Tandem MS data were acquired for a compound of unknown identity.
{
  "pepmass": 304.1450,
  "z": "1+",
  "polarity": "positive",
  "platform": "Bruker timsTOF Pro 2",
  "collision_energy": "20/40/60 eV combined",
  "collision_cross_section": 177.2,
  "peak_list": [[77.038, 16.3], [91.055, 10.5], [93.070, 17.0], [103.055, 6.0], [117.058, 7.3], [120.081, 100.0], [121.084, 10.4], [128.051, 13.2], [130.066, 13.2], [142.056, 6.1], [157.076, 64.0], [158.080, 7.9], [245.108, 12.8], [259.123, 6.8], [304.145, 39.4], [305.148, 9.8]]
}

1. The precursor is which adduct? [M+H-CH3OH]+
2. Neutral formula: C20H21N3O2
3. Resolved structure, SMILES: COCc1ccccc1CNC(=O)Cc1cnn(-c2ccccc2)c1
